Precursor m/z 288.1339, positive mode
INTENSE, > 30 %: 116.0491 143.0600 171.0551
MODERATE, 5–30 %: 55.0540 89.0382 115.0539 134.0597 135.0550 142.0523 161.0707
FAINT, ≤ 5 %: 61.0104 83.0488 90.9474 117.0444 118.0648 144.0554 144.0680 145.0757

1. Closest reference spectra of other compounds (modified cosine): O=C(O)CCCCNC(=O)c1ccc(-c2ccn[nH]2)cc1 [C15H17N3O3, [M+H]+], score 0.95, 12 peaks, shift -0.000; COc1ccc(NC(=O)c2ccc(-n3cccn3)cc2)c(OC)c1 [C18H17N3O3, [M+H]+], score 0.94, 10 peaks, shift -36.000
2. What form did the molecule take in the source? [M+H]+
3. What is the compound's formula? C15H17N3O3
4. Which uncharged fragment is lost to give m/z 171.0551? C5H11NO2
5. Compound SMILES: CC(NC(=O)c1ccc(-n2cccn2)cc1)C(C)C(=O)O
6. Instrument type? Orbitrap ID-X
7. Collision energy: 60% (normalized)
